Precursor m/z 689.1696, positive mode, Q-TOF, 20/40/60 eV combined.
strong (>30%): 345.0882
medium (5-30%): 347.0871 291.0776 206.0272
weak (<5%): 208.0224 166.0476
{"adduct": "[2M+H]+", "formula": "C15H15F3N2O2S", "fragments": "345.0882 C15H16F3N2O2S+, 206.0272 C10H8NO2S+", "groups": "amide; lactam; thioether; benzene ring; trifluoromethyl", "smiles": "C=CCN(CC(F)(F)F)C(=O)c1ccc2c(c1)NC(=O)CCS2"}
